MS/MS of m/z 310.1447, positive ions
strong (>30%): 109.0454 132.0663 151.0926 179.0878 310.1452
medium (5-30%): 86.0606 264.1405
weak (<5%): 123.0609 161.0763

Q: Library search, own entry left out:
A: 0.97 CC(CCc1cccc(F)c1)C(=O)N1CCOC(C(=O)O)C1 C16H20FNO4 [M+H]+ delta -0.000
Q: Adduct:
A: [M+H]+
Q: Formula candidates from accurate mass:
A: C16H20FNO4 (-0.7 ppm), C12H19N7OS (+0.8 ppm), C16H23NO3S (-7.9 ppm), C14H17F2N5O (-8.7 ppm); 30 CHNOPSFCl formulas within 10 ppm
Q: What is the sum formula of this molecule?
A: C16H20FNO4
Q: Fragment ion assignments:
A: 179.0878 C11H12FO+; 151.0926 C10H12F+; 132.0663 C5H10NO3+; 109.0454 C7H6F+; 86.0606 C4H8NO+
Q: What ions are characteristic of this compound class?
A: 109.0454 = fluorobenzyl
Q: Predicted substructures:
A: carboxylic acid; amide; benzene ring; morpholine; aryl fluoride
Q: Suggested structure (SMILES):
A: CC(CCc1ccccc1F)C(=O)N1CCOC(C(=O)O)C1
Q: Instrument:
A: Bruker timsTOF Pro 2
Q: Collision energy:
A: 20 eV
Q: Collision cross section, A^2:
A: 164.9
